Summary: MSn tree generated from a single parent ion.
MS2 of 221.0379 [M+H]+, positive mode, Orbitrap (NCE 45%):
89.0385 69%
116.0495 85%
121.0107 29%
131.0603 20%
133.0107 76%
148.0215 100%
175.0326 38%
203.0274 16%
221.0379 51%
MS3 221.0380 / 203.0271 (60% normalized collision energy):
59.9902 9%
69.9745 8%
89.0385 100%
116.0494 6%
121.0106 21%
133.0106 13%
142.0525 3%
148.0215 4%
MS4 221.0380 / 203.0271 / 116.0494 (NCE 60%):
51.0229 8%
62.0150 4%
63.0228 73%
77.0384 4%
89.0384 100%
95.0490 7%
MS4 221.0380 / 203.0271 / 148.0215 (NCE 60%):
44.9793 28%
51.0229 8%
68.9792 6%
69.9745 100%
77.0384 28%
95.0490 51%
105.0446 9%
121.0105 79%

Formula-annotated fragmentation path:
C10H9N2O2S+, minus H2O gives C10H7N2OS+, minus C2HNO gives C8H6NS+
FORMULA	C10H8N2O2S
SMILES	Nc1nc(C(=O)O)c(-c2ccccc2)s1
